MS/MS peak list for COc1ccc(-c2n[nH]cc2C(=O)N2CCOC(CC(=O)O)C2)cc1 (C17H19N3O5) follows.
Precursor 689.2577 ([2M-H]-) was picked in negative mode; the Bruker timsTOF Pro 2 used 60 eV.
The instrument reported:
144.0672   27 (C6H10NO3-), 173.0714   100 (C10H9N2O-), 217.0624   93, 285.1122   26, 300.1348   79 (C16H18N3O3-)
344.1257   26 (C17H18N3O5-)
CCS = 258.3
